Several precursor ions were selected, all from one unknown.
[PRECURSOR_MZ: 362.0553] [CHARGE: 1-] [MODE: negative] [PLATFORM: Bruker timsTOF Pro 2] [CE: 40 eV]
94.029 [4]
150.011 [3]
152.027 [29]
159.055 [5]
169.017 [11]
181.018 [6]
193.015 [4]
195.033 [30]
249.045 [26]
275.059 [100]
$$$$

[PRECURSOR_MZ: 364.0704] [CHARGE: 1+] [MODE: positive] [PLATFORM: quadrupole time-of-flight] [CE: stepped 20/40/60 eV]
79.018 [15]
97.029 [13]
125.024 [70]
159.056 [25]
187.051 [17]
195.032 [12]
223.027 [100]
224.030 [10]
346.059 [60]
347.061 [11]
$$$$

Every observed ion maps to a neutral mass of 363.0626 from 362.0553 as [M-H]-, 363.0631 from 364.0704 as [M+H]+.
1. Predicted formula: C16H14ClN3O5
2. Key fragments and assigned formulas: from the [M-H]- precursor, 275.059 C14H12ClN2O2-, 249.045 C12H10ClN2O2-, 195.033 C9H8ClN2O-, 169.017 C7H6ClN2O-, 152.027 C8H7ClN-
3. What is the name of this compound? 5-({[4-chloro-3-(2-oxoimidazolidin-1-yl)phenyl]formamido}methyl)furan-2-carboxylic acid
4. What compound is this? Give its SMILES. O=C(NCc1ccc(C(=O)O)o1)c1ccc(Cl)c(N2CCNC2=O)c1
